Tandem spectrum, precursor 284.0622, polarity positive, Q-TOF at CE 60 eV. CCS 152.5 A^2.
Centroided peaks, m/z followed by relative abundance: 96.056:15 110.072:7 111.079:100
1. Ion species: [M+H]+
2. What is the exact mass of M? 283.0546
3. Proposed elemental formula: C12H14ClN3OS
4. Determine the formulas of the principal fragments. 110.072 C5H8N3+, 96.056 C4H6N3+
5. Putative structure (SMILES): Cc1nnc(CS(=O)Cc2cccc(Cl)c2)n1C
6. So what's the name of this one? 3-{[(3-chlorophenyl)methanesulfinyl]methyl}-4,5-dimethyl-4H-1,2,4-triazole
